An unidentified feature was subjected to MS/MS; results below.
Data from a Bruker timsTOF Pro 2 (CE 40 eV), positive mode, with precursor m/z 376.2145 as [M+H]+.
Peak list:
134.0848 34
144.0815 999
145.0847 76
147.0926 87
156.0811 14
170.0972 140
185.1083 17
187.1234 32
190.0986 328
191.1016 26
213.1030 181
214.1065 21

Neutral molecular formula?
C22H25N5O
Detected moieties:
urea, benzene ring, indole, pyrimidine
Annotated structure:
O=C(NCCc1cnc(C2CC2)nc1)N1CCCn2c(cc3ccccc32)C1
